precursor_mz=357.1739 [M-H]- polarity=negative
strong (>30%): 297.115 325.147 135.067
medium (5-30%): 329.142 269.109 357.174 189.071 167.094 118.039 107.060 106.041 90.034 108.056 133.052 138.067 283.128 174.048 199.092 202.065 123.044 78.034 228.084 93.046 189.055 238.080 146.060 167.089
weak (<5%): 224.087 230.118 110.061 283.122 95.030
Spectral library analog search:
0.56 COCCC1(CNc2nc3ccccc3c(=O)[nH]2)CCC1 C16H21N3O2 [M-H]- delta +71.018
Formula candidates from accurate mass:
C16H32F2O2S2 (0.0 ppm), C19H23FN4O2 (+1.9 ppm), C16H29F3O3S (+6.2 ppm); 62 CHNOPSFCl formulas within 10 ppm
Q: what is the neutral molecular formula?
C19H23FN4O2
Major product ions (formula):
329.142 C17H18FN4O2-, 325.147 C18H18FN4O-, 297.115 C16H14FN4O-, 167.094 C7H11N4O-, 135.067 C6H7N4-
Enter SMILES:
C1C(c2c[nH]nn2)C(OC)CN1C(=O)C1(Cc2cccc(F)c2)CCC1
Which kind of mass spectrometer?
Bruker timsTOF Pro 2
Which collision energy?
40 eV
Collision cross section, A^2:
194.3
